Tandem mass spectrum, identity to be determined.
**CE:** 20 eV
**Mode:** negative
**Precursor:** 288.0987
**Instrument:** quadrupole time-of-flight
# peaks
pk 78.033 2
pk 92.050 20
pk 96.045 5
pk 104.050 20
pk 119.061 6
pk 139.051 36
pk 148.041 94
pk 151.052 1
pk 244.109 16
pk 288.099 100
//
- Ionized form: [M-H]-
- Neutral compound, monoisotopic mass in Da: 289.1063
- What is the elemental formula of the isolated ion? C14H14N3O4-
- Fragmentation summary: 244.109 C13H14N3O2-; 148.041 C8H6NO2-; 139.051 C6H7N2O2-; 119.061 C7H7N2-; 104.050 C7H6N-; 96.045 C5H6NO-; 92.050 C6H6N-
- What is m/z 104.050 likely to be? C7H6N-
- Losses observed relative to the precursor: CO2 (carbon dioxide) to 244.109
- Elemental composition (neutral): C14H15N3O4
- Hydrogen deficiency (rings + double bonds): 9
- Detected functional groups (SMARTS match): carboxylic acid, amide, pyridine
- So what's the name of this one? 2-[(3,5-dimethyl-1,2-oxazol-4-yl)formamido]-3-(pyridin-4-yl)propanoic acid
- What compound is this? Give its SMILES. Cc1noc(C)c1C(=O)NC(Cc1ccncc1)C(=O)O
